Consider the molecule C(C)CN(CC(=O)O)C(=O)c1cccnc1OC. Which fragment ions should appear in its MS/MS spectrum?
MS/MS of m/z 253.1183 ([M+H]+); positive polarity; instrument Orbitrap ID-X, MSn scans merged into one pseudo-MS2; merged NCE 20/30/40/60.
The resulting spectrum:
51.0229	35;
53.0385	17;
65.0259	7;
78.0337	44;
80.0494	18;
96.0443	53;
108.0444	10;
122.0236	7;
136.0392	100;
140.0341	12;
154.0498	18;
253.1185	18
